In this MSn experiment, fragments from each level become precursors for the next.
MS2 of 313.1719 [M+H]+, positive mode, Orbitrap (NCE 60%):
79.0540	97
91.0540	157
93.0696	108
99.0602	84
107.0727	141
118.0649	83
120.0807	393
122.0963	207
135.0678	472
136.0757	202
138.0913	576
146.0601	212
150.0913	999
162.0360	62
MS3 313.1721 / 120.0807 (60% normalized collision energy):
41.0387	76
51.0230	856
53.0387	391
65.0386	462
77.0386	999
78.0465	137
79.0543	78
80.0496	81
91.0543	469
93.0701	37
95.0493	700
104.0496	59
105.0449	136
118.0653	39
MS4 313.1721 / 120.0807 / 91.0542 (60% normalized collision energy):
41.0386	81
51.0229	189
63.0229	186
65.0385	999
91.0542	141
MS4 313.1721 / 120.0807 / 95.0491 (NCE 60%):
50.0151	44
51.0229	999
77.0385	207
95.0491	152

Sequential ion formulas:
C16H23F2N2O2+, minus C8H13F2NO2 gives C8H10N+, minus CH3N gives C7H7+
Suggest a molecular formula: C16H22F2N2O2
Resolved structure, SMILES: COc1nc(C)cc(C)c1CNC(=O)C1CCC(F)(F)CC1
